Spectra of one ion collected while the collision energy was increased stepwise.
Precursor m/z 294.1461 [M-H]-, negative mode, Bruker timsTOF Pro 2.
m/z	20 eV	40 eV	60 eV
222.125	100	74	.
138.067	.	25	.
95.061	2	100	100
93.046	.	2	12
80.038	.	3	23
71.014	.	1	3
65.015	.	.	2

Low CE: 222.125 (C11H16N3O2-) most intense. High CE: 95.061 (C5H7N2-) most intense.
1. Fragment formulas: 222.125 C11H16N3O2-, 138.067 C6H8N3O-, 95.061 C5H7N2-, 93.046 C5H5N2-, 80.038 C4H4N2-
2. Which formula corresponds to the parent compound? C14H21N3O4
3. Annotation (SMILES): C1(CN(CCC(=O)O)C(=O)c2cc(CC)[nH]n2)CCCO1
